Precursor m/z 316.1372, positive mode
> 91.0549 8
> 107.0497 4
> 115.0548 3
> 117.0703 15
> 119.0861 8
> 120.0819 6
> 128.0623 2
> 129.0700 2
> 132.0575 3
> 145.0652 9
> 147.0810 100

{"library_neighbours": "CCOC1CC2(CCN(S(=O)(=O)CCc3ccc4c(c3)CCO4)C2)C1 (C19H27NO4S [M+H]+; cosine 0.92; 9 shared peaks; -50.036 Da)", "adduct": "[M+H]+", "candidate_formulas": "C18H21NO2S (+2.0 ppm), C8H19F2N7O2S (+3.2 ppm), C9H21N3O9 (+6.8 ppm); 41 CHNOPSFCl formulas within 10 ppm", "formula": "C18H21NO2S", "fragments": "147.0810 C10H11O+, 145.0652 C10H9O+, 132.0575 C9H8O+, 120.0819 C8H10N+, 119.0861 C9H11+, 117.0703 C9H9+, 107.0497 C7H7O+, 91.0549 C7H7+", "name": "N-[2-(2,3-dihydro-1-benzofuran-5-yl)ethyl]-3-(methanesulfinylmethyl)aniline", "smiles": "c12cc(CCNc3cccc(CS(C)=O)c3)ccc1OCC2", "instrument": "Bruker timsTOF Pro 2", "collision_energy": "40 eV", "ccs": "175.8"}
